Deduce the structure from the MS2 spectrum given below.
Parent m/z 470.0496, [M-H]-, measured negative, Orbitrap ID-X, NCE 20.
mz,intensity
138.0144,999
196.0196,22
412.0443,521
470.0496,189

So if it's [M-H]-, the molecule itself is 470.0496 + 1.0073 = 471.0569 Da.
Exam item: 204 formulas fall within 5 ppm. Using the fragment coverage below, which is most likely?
C10H19F6N3O7S2 0.0 ppm, 100%
C18H18FN3O7S2 -0.3 ppm, 100%
C22H13N7O2S2 -0.7 ppm, 100%
C29H13NO4S +0.7 ppm, 100%
C21H17F4NO3S2 -3.7 ppm, 99%
Coverage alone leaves C21H17F4NO3S2 and C22H13N7O2S2 tied. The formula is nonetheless C21H17F4NO3S2 (-3.7 ppm, RDBE 12).
Explaining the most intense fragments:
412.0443 C19H14F4NOS2-, loss of C2H2O2
138.0144 C7H6OS-, loss of C14H10F4NO2S
Fragment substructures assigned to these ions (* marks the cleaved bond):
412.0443 *Oc1ccc(SCc2sc(-c3ccc(C(F)(F)F)c(F)c3)nc2C)cc1C
138.0144 *Oc1ccc(S*)cc1C
ID: Cc1cc(SCc2sc(-c3ccc(C(F)(F)F)c(F)c3)nc2C)ccc1OCC(=O)O  FORMULA: C21H17F4NO3S2
Assigned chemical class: Benzene and substituted derivatives / Phenoxyacetic acid derivatives
